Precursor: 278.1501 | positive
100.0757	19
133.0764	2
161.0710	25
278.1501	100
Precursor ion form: [M+H]+. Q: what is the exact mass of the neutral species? 277.1426. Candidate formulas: C14H19N3O3 (+0.7 ppm), C12H21F2N3S (+1.4 ppm), C11H20FN3O4 (-3.5 ppm), C9H20ClN7O (+3.7 ppm), C8H20N7O2P (+4.4 ppm). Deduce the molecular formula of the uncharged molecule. C14H19N3O3. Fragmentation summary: 161.0710 C9H9N2O+, 100.0757 C5H10NO+. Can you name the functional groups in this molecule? carboxylic acid, amide, pyrimidine. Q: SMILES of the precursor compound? O=C(O)CCCCNC(=O)C1CCc2ncncc2C1. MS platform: Orbitrap ID-X. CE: NCE 15.
